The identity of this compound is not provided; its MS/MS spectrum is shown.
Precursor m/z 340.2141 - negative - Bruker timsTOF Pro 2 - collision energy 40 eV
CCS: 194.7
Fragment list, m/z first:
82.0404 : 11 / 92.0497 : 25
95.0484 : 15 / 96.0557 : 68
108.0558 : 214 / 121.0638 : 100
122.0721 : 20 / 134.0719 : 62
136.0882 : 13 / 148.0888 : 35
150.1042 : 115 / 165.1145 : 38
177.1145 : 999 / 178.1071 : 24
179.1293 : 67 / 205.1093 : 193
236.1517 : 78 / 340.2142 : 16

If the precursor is [M-H]-, then M = 340.2141 + 1.0073 = 341.2214 Da.
How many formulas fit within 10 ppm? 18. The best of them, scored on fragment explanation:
C19H27N5O -0.5 ppm, 99%
C16H28FN5O2 -3.9 ppm, 99%
C17H32N3O2P -5.4 ppm, 99%
Rather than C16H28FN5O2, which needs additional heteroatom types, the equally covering C19H27N5O is selected (-0.5 ppm, RDBE 9).
Working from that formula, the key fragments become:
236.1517 C11H18N5O-, loss of C8H8
205.1093 C10H13N4O-, loss of C9H13N
179.1293 C9H15N4-, loss of C10H11NO
177.1145 C9H13N4-, loss of C10H13NO
150.1042 C8H12N3-, loss of C11H14N2O
108.0558 C5H6N3-, loss of C14H20N2O
96.0557 C4H6N3-, loss of C15H20N2O
Possible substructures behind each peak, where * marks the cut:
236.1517 *N(C)C(=O)CN1CCCCC1c1n[nH]c(C)n1
205.1093 *C(=O)CN1CCCCC1c1n[nH]c(C)n1
179.1293 *CN1CCCCC1c1n[nH]c(C)n1
177.1145 *CN1CCCCC1c1n[nH]c(C)n1
Everything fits Cc1nc(C2CCCCN2CC(=O)N(C)Cc2ccccc2C)n[nH]1, a C19H27N5O molecule.
